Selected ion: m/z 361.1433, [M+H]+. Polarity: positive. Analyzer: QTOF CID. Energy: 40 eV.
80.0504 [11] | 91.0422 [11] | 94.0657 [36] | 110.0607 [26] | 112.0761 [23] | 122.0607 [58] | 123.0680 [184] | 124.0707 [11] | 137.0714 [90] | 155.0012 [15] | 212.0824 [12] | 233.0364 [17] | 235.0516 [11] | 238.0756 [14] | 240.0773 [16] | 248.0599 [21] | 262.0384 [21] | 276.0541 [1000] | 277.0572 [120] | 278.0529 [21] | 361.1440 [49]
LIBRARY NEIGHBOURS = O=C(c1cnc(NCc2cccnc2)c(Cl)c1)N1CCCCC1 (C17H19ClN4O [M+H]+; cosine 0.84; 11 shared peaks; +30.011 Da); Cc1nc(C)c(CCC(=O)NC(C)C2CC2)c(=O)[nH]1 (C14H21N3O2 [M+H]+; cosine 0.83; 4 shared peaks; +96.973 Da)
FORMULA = C18H21ClN4O2
SMILES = COc1cc(CNc2ncc(C(=O)N3CCCCC3)cc2Cl)ccn1
NAME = 3-chloro-N-[(2-methoxypyridin-4-yl)methyl]-5-(piperidine-1-carbonyl)pyridin-2-amine
